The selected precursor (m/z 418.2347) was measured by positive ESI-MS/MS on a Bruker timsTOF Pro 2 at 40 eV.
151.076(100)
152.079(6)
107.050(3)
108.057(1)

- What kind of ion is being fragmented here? [M+H]+
- Proposed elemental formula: C22H31N3O5
- Which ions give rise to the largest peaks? 151.076 C9H11O2+
- Degrees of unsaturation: 9
- SMILES: COc1ccc(CN2CCC(OC)(c3nc(C4CCOCC4)no3)CC2)cc1OC
